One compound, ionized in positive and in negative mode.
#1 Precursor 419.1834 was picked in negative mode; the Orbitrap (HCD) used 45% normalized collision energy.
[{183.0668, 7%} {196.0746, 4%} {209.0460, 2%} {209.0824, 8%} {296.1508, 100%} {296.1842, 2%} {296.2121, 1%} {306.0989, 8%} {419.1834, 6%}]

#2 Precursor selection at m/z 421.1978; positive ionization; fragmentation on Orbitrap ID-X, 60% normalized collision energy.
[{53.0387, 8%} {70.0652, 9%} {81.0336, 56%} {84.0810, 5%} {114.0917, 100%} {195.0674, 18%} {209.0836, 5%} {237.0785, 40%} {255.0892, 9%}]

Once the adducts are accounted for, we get 420.1907 from 419.1834 as [M-H]-; 420.1905 from 421.1978 as [M+H]+.
Top-ranked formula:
C22H24N6O3
Main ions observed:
from the [M-H]- precursor, 306.0989 C16H12N5O2-, 296.1508 C16H18N5O-, 209.0824 C12H9N4-, 183.0668 C10H7N4-
Output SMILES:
Nc1c(C(=O)NCc2ccco2)c2nc3ccccc3nc2n1CCN1CCOCC1
